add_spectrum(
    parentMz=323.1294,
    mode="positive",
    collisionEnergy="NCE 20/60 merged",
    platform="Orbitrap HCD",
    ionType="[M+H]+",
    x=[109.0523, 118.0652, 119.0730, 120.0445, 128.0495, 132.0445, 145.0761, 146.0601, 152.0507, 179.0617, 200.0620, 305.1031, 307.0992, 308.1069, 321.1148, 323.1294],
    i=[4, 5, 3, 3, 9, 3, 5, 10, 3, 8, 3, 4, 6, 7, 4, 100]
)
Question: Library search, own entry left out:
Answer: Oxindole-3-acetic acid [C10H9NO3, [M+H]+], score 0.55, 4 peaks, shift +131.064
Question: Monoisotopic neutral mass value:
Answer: 322.1230
Question: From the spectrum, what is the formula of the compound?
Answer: C18H15FN4O
Question: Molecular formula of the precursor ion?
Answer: C18H16FN4O+
Question: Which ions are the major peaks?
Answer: 308.1069 C17H13FN4O+, 307.0992 C17H12FN4O+, 118.0652 C8H8N+
Question: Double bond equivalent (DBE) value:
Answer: 13
Question: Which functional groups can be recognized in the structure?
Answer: phenol, aniline nitrogen, benzene ring, pyrimidine, aryl fluoride
Question: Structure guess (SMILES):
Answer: c1(O)ccc(Nc2nc(N3CCc4ccccc43)ncc2F)cc1
